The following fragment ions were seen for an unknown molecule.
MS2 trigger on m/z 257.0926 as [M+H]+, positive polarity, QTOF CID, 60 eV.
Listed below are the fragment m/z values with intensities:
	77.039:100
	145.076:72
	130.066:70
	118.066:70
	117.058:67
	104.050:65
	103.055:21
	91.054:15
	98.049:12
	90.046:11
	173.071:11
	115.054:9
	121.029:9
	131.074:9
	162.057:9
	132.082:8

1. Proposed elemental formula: C14H12N2O3
2. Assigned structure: C#CCOC(=O)c1ccc(-n2c(C)c[nH]c2=O)cc1
